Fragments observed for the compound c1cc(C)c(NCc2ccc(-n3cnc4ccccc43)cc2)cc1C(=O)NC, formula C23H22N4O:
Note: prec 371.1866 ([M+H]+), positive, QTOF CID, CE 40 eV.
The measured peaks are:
high, > 30 %: 208.100 [C14H12N2+] / 207.092 [C14H11N2+]. mid, 5–30 %: 340.145 [C22H18N3O+] / 312.150 [C21H18N3+]. low, ≤ 5 %: 371.188 [C23H23N4O+] / 297.126.
CCS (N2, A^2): 191.3
